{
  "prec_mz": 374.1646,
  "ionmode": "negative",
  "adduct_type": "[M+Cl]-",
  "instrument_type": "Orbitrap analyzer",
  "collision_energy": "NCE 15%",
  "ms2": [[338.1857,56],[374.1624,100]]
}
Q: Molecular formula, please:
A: C20H25N3O2
Q: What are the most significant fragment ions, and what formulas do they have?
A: 338.1857 C20H24N3O2-
